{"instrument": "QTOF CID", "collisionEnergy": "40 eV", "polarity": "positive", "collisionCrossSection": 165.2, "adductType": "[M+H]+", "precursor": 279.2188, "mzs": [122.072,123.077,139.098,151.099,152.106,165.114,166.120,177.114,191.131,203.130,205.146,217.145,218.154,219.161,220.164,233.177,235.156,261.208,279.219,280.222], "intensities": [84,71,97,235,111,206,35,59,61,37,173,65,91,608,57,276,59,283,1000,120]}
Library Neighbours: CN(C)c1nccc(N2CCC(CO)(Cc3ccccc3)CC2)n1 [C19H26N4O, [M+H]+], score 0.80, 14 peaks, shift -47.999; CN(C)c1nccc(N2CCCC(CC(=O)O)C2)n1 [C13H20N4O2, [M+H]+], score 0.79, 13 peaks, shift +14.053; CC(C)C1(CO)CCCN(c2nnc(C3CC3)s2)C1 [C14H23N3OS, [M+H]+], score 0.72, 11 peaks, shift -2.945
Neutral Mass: 278.2107
Formula: C15H26N4O
Fragments: 261.208 C15H25N4+, 233.177 C13H21N4+, 219.161 C12H19N4+, 165.114 C8H13N4+, 151.099 C7H11N4+
Rdbe: 5
Smiles: CC(C)C1(CO)CCCN(c2ccnc(N(C)C)n2)C1
